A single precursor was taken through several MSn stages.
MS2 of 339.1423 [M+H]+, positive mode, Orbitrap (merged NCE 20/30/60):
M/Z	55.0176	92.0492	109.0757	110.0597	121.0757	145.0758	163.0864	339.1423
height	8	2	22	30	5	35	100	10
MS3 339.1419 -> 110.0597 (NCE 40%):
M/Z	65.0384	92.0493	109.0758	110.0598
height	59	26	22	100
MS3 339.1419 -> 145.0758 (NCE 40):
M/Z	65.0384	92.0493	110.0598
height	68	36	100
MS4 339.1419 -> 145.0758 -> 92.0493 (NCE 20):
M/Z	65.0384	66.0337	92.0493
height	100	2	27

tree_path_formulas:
C16H18F3N4O+ -(C7H9F3N2O)-> C9H9N2+ -(C3H3N)-> C6H6N+
Question: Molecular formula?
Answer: C16H17F3N4O
Question: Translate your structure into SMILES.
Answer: Cc1ccnc(NC(=O)CCn2nc(C(F)(F)F)cc2C2CC2)c1
